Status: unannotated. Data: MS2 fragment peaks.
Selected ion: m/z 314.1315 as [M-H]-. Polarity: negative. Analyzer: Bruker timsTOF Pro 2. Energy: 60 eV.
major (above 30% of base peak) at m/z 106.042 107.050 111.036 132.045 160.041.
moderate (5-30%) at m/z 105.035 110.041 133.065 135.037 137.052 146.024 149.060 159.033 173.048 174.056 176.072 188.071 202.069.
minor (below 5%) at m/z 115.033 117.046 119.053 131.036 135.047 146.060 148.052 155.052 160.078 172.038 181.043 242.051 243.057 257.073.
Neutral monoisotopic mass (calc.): 315.1383
Neutral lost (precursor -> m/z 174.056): C7H9FN2
Q: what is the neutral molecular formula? C17H18FN3O2
What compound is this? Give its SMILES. Cc1ccc(C(=O)N2CCN(c3ccc(F)cn3)CC2)cc1O
